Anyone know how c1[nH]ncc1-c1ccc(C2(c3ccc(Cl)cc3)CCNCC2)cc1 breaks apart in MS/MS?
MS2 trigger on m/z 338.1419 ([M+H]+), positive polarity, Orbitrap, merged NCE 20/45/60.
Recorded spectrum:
**abundant (above 30% of base peak)** 42.034, 56.049, 194.073, 338.142
**less abundant (5-30%)** 125.015, 145.076, 197.108
**low abundance (below 5%)** 139.031
